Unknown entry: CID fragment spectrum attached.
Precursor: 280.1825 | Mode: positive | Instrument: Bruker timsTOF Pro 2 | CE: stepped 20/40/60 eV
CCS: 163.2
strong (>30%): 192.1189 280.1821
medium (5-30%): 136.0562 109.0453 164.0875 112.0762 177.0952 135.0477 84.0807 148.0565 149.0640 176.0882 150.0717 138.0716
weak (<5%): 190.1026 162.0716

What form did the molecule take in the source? [M+H]+
If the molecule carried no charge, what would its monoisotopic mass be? 279.1747
Determine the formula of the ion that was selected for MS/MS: C15H23FN3O+
What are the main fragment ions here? 192.1189 C12H15FN+; 164.0875 C10H11FN+; 136.0562 C8H7FN+; 112.0762 C6H10NO+; 109.0453 C7H6F+
What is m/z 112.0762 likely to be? C6H10NO+
Anyone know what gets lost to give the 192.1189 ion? C3H8N2O
Informative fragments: 109.0453 = fluorobenzyl, 84.0807 = tetrahydropyridinium (piperidine type)
Candidate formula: C15H22FN3O
rdbe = 6
Identify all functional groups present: amide, primary amine, aniline nitrogen, benzene ring, piperidine, aryl fluoride
SMILES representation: Cc1cc(F)ccc1N1CCCC(NC(=O)C(C)N)C1
Name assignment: 2-amino-N-[1-(4-fluoro-2-methylphenyl)piperidin-3-yl]propanamide
